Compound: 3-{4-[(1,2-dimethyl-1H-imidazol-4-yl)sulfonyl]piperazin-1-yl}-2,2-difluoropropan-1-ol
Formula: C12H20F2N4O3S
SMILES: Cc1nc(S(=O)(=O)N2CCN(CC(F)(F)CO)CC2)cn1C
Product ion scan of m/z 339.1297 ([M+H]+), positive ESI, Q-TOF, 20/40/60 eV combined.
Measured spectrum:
70.0654: 3 <C4H8N+>
84.0685: 5 <C4H8N2+>
88.0562: 4 <C4H7FN+>
95.0612: 3
97.0767: 2 <C5H9N2+>
99.0924: 22 <C5H11N2+>
110.0844: 4
118.0671: 18 <C5H9FNO+>
136.0583: 2
138.0735: 30 <C5H10F2NO+>
140.0957: 4 <C7H12N2O+>
150.0738: 5
159.0233: 7
160.1016: 7 <C7H13FN2O+>
177.0836: 4 <C7H11F2N2O+>
179.0998: 20 <C7H13F2N2O+>
202.0656: 3
243.0609: 8 <C7H13F2N2O3S+>
275.1689: 2
339.1305: 100 <C12H21F2N4O3S+>
Ion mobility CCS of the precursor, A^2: 170.2
